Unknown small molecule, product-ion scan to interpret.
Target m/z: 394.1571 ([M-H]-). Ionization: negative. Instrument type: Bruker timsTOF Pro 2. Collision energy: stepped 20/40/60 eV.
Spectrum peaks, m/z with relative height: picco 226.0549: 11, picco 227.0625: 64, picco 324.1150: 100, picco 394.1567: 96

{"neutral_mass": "395.1645", "precursor_ion": "C22H21FN3O3-", "fragments": "324.1150 C18H15FN3O2-, 227.0625 C13H8FN2O-, 226.0549 C13H7FN2O-", "formula": "C22H22FN3O3", "rdbe": "13", "groups": "amide, benzene ring, pyrrolidine, aryl fluoride", "smiles": "CC(C)C(=O)N1CCCC1C(=O)Nc1ccc2nc(-c3ccc(F)cc3)oc2c1"}
